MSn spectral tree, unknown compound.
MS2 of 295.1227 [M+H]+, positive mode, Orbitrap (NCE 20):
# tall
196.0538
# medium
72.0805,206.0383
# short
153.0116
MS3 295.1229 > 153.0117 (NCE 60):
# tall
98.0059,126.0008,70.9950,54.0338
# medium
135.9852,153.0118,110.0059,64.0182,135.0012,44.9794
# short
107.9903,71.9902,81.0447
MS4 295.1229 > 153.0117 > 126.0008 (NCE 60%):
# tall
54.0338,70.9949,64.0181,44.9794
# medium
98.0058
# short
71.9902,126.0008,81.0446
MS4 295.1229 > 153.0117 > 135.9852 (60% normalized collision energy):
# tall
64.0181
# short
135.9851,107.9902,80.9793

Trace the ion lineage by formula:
C13H19N4O2S+ -(C7H14N2O)-> C6H5N2OS+ -(CHN)-> C5H4NOS+
C13H19N4O2S+ -(C7H14N2O)-> C6H5N2OS+ -(H3N)-> C6H2NOS+
- Best-fit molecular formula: C13H18N4O2S
- Structural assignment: CCCC(N)C(=O)N(C)Cc1nc(=O)c2sccc2[nH]1
